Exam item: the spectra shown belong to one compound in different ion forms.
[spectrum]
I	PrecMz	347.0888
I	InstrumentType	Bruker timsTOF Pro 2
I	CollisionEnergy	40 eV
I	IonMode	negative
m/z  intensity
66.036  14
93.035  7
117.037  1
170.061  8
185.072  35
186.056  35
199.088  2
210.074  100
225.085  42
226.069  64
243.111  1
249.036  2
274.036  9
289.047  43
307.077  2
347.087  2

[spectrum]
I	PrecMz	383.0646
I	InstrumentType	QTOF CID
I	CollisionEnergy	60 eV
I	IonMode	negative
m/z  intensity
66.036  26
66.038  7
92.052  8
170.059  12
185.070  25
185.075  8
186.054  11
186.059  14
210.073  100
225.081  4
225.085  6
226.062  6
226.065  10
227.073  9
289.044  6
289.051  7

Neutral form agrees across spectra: 348.0961 from 347.0888 as [M-H]-, 348.0952 from 383.0646 as [M+Cl]-.
1. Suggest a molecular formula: C14H18F2N2O4S
2. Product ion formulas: from the [M+Cl]- precursor, 210.073 C11H10F2NO-; 186.059 C8H12NO2S-
3. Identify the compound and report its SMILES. CC(O)CNS(=O)(=O)c1ccc(C(=O)N2CC(F)C(F)C2)cc1
